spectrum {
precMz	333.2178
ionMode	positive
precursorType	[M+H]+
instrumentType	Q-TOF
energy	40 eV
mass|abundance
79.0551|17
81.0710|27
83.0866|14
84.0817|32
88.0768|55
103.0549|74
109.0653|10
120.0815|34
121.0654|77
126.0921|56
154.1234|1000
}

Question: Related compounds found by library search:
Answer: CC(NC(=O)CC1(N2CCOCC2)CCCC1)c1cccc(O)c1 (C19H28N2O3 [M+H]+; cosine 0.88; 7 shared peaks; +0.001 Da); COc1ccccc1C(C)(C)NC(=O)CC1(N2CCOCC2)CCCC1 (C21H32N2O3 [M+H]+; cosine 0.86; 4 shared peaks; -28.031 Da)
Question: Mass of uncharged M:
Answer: 332.2100
Question: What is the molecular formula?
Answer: C19H28N2O3
Question: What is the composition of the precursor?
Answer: C19H29N2O3+
Question: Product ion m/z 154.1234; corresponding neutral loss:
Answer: C10H13NO2
Question: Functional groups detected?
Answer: amide, alcohol, tertiary amine, benzene ring, morpholine
Question: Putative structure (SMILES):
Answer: O=C(CC1(N2CCOCC2)CCCC1)NC(CO)c1ccccc1
Question: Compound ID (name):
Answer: N-(2-hydroxy-1-phenylethyl)-2-[1-(morpholin-4-yl)cyclopentyl]acetamide
